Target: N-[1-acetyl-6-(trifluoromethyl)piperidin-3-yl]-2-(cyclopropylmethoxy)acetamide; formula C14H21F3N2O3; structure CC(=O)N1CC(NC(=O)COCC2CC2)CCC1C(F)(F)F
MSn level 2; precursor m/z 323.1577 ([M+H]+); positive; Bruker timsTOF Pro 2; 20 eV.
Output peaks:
ABUNDANT [> 30 %]:
227.1009 [C8H14F3N2O2+]
LESS ABUNDANT [5–30 %]:
152.0684 [C6H9F3N+], 269.1114 [C10H16F3N2O3+], 281.1474 [C12H20F3N2O2+], 323.1586 [C14H22F3N2O3+]
